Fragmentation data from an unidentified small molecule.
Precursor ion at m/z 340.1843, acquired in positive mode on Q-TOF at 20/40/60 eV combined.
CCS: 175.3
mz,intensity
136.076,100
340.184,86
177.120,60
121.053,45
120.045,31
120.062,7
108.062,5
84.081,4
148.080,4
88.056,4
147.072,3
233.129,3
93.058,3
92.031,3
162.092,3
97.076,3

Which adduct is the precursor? [M+H]+. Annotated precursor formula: C17H24F2N3O2+. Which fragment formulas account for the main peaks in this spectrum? 177.120 C8H15F2N2+, 148.080 C6H10F2N2+, 121.053 C7H7NO+, 120.062 C5H8F2N+, 120.045 C7H6NO+, 108.062 C4H8F2N+, 88.056 C4H7FN+, 84.081 C5H10N+. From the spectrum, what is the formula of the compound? C17H23F2N3O2. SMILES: COc1ccccc1N1CCC(N2CCN(CC(F)F)CC2)C1=O.
